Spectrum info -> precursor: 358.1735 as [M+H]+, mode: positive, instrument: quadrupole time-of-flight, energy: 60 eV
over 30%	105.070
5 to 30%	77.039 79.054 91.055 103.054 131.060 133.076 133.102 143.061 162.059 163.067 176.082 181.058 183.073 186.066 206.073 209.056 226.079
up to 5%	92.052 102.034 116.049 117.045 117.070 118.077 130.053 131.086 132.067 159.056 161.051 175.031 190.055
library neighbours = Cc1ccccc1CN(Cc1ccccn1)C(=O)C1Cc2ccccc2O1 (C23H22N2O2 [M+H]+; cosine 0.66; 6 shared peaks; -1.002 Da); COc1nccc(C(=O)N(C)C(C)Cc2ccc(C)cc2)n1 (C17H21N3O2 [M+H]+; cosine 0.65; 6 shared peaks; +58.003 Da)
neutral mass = 357.1653
candidate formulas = C15H27N5OS2 (+1.5 ppm), C20H21F2N3O (+2.7 ppm), C14H23N5O6 (+3.9 ppm); 50 CHNOPSFCl formulas within 10 ppm
formula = C20H21F2N3O
fragments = 163.067 C9H8FN2+; 133.076 C8H9N2+; 105.070 C8H9+
rdbe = 11
smiles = C(=O)(NC(C)c1ccc(CC)cc1)c1ccc2c(c1)nc(C(F)F)n2C
